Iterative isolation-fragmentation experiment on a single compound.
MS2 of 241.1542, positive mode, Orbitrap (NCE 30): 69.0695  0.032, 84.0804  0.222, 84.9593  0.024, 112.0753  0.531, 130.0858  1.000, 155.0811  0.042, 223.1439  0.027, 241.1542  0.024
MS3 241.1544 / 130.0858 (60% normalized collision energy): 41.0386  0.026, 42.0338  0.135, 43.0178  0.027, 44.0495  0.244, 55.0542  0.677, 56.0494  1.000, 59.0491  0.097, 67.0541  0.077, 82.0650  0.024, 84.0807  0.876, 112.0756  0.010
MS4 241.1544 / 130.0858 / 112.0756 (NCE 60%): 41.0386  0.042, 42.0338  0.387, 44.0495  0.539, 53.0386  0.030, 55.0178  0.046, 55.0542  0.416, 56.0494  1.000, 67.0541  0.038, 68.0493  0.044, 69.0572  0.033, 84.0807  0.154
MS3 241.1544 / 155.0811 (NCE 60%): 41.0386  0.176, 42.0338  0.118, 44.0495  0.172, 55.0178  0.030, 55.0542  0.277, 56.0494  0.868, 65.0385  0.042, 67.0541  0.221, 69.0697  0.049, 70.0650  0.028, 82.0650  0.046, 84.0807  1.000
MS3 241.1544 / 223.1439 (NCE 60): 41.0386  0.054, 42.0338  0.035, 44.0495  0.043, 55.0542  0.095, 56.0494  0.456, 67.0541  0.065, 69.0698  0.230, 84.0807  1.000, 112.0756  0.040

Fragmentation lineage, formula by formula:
C12H21N2O3+, minus C6H9NO gives C6H12NO2+, minus H2O gives C6H10NO+
C12H21N2O3+, minus C5H10O gives C7H11N2O2+
C12H21N2O3+, minus H2O gives C12H19N2O2+
{"adduct": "[M+H]+", "formula": "C12H20N2O3", "name": "1-(cyclopentylcarbamoyl)piperidine-3-carboxylic acid", "smiles": "C(=O)(O)C1CCCN(C(=O)NC2CCCC2)C1"}
